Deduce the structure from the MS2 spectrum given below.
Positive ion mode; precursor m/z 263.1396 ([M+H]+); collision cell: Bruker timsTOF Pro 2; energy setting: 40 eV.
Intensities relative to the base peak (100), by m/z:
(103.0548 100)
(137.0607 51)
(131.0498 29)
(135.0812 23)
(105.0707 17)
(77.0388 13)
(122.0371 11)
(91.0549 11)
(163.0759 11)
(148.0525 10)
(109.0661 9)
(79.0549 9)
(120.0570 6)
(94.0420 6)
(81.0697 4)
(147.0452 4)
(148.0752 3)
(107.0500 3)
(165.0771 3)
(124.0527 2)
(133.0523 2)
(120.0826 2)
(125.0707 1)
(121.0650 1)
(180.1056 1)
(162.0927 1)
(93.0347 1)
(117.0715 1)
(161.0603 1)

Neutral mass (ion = [M+H]+): 263.1396 - 1.0073 = 262.1323 Da.
Q: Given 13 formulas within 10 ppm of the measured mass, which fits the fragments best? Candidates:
C14H18N2O3 +2.2 ppm, 99%
C8H19N6O2P +6.2 ppm, 67%
C12H15FN6 -7.2 ppm, 66%
C7H15FN8O2 +8.1 ppm, 99%
Parsimony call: C14H18N2O3 (+2.2 ppm, RDBE 7) beats C7H15FN8O2, which covers the fragments equally but needs more heteroatom kinds.
Given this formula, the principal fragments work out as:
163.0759 C10H11O2+, loss of C4H8N2O
137.0607 C8H9O2+, loss of C6H10N2O
135.0812 C9H11O+, loss of C5H8N2O2
131.0498 C9H7O+, loss of C5H12N2O2
122.0371 C7H6O2+, loss of C7H13N2O
105.0707 C8H9+, loss of C6H10N2O3
103.0548 C8H7+, loss of C6H12N2O3
91.0549 C7H7+, loss of C7H12N2O3; benzyl/tropylium
77.0388 C6H5+, loss of C8H14N2O3; phenyl
Identification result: 1-(8-methoxy-3,4-dihydro-2H-1-benzopyran-3-yl)-3-(prop-2-en-1-yl)urea (C14H18N2O3) with SMILES C=CCNC(=O)NC1COc2c(cccc2OC)C1.
